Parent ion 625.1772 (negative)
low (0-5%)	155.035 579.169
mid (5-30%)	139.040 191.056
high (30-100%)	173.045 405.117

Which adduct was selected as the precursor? [M+HCOO]-
Formula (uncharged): C27H32O14
Superclass/class: Organooxygen compounds / Carbohydrates and carbohydrate conjugates
Structural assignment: O=C(OCC1OC(Oc2ccc(O)cc2COC(=O)C2(O)C(O)CCC(O)C2O)C(O)C(O)C1O)c1ccccc1
Instrument: Orbitrap ID-X
Collision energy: 15% (normalized)
